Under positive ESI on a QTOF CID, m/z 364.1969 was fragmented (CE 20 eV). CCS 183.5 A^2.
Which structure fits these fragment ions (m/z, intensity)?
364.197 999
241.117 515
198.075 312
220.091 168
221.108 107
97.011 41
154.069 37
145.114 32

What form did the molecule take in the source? [M+H]+
Exact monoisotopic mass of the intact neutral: 363.1893
Which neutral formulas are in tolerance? C12H26ClN9O2 (-0.5 ppm), C18H26FN5S (+0.9 ppm), C13H29N7OS2 (+5.8 ppm), C14H28F3NO6 (+7.6 ppm), C12H25N7O6 (+8.2 ppm); 36 CHNOPSFCl formulas within 10 ppm
Molecular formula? C18H26FN5S
Inferred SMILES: Cc1nnc(CN(C)CC2CC(F)CN2Cc2cccs2)n1C1CC1
